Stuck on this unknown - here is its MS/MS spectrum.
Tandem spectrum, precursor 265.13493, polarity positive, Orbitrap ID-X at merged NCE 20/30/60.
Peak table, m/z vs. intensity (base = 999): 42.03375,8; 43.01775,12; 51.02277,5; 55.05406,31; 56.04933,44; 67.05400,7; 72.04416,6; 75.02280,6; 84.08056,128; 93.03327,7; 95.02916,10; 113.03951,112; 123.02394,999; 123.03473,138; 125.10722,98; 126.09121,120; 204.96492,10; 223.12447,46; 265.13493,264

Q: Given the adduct [M+H]+, what is the neutral mass? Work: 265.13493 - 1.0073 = 264.1277 Da.
Only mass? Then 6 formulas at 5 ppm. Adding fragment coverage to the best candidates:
C14H17FN2O2 +0.9 ppm, 99%
C15H21O2P -1.0 ppm, 6%
C7H17FN8S -1.7 ppm, 18%
C11H18F2N2O3 -3.4 ppm, 35%
C9H18ClFN6 +4.2 ppm, 76%
Result: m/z 126.09121 explained (C7H12NO+, C14H17FN2O2); not explained (C9H18ClFN6).
Given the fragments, C14H17FN2O2 is the most plausible formula (+0.9 ppm; RDBE 7).
Observed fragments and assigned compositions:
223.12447 C12H16FN2O+, loss of ketene (C2H2O)
126.09121 C7H12NO+, loss of C7H6FNO
125.10722 C7H13N2+, loss of C7H5FO2
123.02394 C7H4FO+, loss of C7H14N2O
84.08056 C5H10N+, loss of C9H8FNO2; tetrahydropyridinium (piperidine type)
Substructures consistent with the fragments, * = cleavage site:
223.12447 *N1CCC(NC(=O)c2ccc(F)cc2)CC1
126.09121 *C1CCN(C(C)=O)CC1
123.02394 *C(=O)c1ccc(F)cc1
84.08056 *C1CCN(*)CC1
Note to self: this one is CC(=O)N1CCC(NC(=O)c2ccc(F)cc2)CC1, C14H17FN2O2.
Closely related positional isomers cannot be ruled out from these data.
